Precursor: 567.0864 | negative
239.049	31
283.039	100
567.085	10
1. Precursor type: [2M-H]-
2. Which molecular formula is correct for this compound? C11H12N2O5S
3. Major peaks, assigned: 283.039 C11H11N2O5S-; 239.049 C10H11N2O3S-
4. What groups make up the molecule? carboxylic acid, amide, sulfone, pyridine
5. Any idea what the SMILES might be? O=C(O)c1cccc(C(=O)NC2CCS(=O)(=O)C2)n1
6. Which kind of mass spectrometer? Bruker timsTOF Pro 2
7. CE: 20 eV
8. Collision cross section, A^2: 228.8
